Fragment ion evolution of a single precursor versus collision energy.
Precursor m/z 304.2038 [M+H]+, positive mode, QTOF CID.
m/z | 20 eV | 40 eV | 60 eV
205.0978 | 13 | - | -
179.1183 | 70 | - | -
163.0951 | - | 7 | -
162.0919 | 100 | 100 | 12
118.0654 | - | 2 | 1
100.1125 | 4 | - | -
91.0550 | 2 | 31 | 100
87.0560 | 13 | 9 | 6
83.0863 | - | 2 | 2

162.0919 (C10H12NO+) dominates at low energy and 91.0550 (C7H7+) at high energy.
What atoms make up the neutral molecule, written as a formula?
C17H25N3O2
Connectivity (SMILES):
CC1CCCC1NC(=O)NCCNC(=O)Cc1ccccc1
